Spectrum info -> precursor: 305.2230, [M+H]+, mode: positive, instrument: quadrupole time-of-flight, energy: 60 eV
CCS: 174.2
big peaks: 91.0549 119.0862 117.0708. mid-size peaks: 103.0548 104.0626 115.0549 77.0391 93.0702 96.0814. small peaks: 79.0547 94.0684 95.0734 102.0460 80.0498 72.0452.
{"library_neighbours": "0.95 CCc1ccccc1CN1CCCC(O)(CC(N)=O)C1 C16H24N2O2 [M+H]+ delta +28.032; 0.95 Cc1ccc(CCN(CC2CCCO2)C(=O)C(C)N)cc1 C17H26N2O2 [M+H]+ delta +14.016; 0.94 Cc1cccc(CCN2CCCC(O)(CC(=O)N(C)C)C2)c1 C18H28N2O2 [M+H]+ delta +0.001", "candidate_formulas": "C11H28N8S (-0.1 ppm), C18H28N2O2 (+2.1 ppm), C16H33O3P (-3.3 ppm), C11H25FN8O (+7.2 ppm); 9 CHNOPSFCl formulas within 10 ppm", "formula": "C18H28N2O2", "precursor_ion": "C18H29N2O2+", "fragments": "119.0862 C9H11+; 117.0708 C9H9+; 91.0549 C7H7+", "smiles": "C1(O)(CC(=O)N(C)C)CCCN(Cc2ccccc2CC)C1"}
